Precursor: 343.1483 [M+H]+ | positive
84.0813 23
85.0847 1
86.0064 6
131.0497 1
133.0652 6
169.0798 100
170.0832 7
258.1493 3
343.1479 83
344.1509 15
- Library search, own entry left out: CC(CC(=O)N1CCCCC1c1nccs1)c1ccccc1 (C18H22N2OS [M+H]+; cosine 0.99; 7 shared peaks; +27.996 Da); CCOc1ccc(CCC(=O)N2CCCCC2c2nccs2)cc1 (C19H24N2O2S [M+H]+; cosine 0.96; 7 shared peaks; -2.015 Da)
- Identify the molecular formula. C19H22N2O2S
- Which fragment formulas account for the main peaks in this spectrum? 169.0798 C8H13N2S+; 86.0064 C3H4NS+; 84.0813 C5H10N+
- Write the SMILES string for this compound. O=C(CC1CCOc2ccccc21)N1CCCCC1c1nccs1
- Which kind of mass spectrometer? Bruker timsTOF Pro 2
- Which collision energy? 20 eV
- Collision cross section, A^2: 171.1
